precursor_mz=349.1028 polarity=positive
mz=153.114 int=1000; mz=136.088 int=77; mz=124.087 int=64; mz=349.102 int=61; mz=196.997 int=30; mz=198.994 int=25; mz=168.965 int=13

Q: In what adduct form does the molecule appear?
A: [M+H]+
Q: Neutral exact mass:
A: 348.0950
Q: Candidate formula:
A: C16H21BrN4
Q: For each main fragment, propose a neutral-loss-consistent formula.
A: 153.114 C7H13N4+, 136.088 C7H10N3+, 124.087 C6H10N3+
Q: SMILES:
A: CC(C)(NCc1nnc2n1CCCC2)c1ccccc1Br
Q: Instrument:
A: Bruker timsTOF Pro 2
Q: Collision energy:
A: 20 eV
Q: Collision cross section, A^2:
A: 173.1
